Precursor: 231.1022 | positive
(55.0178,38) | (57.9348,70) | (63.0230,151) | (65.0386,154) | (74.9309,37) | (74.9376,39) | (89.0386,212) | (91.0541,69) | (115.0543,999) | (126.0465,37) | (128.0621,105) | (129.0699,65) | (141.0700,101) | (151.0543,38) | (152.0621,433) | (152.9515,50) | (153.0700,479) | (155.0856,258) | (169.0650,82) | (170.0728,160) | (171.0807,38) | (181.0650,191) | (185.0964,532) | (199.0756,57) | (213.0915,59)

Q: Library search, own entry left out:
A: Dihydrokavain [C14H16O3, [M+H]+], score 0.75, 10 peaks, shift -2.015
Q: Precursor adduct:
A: [M+H]+
Q: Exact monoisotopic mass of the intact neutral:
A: 230.0943
Q: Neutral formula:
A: C14H14O3
Q: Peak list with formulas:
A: 185.0964 C13H13O+, 155.0856 C12H11+, 153.0700 C12H9+, 152.0621 C12H8+, 115.0543 C9H7+
Q: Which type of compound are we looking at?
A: Phenylpropanoids and polyketides / Kavalactones
Q: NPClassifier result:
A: Shikimates and Phenylpropanoids > Styrylpyrones > Kavalactones and derivatives
Q: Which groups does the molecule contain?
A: lactone, methoxy, benzene ring
Q: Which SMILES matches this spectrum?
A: COC1=CC(=O)OC(C=Cc2ccccc2)C1
Q: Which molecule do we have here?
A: Kawain
Q: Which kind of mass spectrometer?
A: Orbitrap ID-X, MSn scans merged into one pseudo-MS2
Q: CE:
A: merged NCE 15/20/40/60
